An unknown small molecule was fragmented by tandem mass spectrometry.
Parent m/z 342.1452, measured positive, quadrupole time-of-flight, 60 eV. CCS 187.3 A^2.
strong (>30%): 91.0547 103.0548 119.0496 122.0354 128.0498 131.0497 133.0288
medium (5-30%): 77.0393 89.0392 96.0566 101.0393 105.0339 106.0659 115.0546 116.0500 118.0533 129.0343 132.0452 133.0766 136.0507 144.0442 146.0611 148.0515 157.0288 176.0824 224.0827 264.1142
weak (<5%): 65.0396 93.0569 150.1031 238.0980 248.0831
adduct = [M+H]+
formula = C18H19N3O4
smiles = C1(c2cc(NC(=O)C3Cc4ccccc4C(=O)O3)n[nH]2)CCOCC1
